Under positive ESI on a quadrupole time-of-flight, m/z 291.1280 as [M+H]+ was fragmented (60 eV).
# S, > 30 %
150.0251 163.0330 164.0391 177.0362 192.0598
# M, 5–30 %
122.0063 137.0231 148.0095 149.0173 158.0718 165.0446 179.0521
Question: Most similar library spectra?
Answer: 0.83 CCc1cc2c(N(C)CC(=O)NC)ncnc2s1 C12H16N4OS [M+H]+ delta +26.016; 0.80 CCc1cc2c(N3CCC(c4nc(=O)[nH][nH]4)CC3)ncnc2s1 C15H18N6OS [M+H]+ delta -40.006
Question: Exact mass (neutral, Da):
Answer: 290.1201
Question: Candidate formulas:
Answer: C10H21ClF2N2O3 (-0.5 ppm), C8H17F3N4O4 (+1.8 ppm), C14H18N4OS (+2.0 ppm); 29 CHNOPSFCl formulas within 10 ppm
Question: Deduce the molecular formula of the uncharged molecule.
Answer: C14H18N4OS
Question: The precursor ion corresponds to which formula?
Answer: C14H19N4OS+
Question: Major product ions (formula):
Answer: 192.0598 C9H10N3S+, 163.0330 C8H7N2S+, 150.0251 C7H6N2S+
Question: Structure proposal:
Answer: C1(NC(=O)CN(C)c2ncnc3sc(CC)cc23)CC1
